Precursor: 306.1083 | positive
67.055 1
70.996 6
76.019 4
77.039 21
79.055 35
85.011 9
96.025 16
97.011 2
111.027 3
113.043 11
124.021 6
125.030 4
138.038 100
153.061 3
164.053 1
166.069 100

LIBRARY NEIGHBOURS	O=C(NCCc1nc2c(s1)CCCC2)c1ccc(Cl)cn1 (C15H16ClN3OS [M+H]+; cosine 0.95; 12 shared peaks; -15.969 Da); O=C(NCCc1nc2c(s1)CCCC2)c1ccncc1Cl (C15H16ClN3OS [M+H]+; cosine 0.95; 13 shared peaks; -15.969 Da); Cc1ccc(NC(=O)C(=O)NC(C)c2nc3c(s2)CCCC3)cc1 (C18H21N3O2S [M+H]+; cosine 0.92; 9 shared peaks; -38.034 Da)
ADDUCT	[M+H]+
NEUTRAL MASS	305.0998
FORMULA	C15H16FN3OS
SMILES	C1CCCc2sc(CCNC(=O)c3cncc(F)c3)nc21
INSTRUMENT	Bruker timsTOF Pro 2
COLLISION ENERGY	60 eV
CCS	172.9
